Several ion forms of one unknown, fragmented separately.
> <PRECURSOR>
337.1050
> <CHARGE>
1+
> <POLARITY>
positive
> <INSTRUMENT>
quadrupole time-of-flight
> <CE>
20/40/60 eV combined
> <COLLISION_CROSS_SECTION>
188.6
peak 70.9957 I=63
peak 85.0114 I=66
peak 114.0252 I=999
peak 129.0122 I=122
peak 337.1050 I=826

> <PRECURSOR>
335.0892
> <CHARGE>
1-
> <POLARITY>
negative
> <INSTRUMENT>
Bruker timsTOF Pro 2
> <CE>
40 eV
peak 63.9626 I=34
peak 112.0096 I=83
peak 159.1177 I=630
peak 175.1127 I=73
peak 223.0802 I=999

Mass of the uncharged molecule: 336.0977 from 337.1050 as [M+H]+, 336.0965 from 335.0892 as [M-H]-.
FORMULA	C16H20N2O2S2
FRAGMENTS	from the [M-H]- precursor, 223.0802 C12H15O2S-, 159.1177 C12H15-, 112.0096 C4H4N2S-, 63.9626 O2S-
SMILES	Cc1nnsc1CS(=O)(=O)c1ccc(C2CCCCC2)cc1
